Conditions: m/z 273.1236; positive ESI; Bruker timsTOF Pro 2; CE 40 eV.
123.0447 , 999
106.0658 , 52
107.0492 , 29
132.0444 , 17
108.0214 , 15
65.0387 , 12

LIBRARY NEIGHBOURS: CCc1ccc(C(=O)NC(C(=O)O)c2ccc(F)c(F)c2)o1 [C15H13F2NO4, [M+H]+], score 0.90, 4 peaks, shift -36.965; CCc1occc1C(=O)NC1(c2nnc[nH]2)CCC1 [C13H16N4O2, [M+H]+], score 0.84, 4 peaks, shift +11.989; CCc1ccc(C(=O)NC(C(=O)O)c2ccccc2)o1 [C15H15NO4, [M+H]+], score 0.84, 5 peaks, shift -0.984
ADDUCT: [M+H]+
CANDIDATE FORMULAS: C15H16N2O3 (+0.8 ppm), C8H22ClN4O2P (-2.1 ppm), C7H21ClN6OS (-8.4 ppm), C13H15F3N2O (+9.8 ppm); 28 CHNOPSFCl formulas within 10 ppm
FORMULA: C15H16N2O3
PRECURSOR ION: C15H17N2O3+
FRAGMENTS: 123.0447 C7H7O2+; 106.0658 C7H8N+
SMILES: CCc1ccc(C(=O)Nc2ccc(CC(N)=O)cc2)o1
NAME: N-[4-(carbamoylmethyl)phenyl]-5-ethylfuran-2-carboxamide
